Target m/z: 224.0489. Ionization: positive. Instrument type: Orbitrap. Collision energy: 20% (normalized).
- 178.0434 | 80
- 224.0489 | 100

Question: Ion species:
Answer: [M+H]+
Question: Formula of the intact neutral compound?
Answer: C9H9N3O2S
Question: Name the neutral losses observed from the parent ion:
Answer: CH2O2 (formic acid (or H2O + CO)) to 178.0434
Question: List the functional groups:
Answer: carboxylic acid, thiophene, pyrimidine
Question: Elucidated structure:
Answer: CC(Nc1ncnc2sccc12)C(=O)O
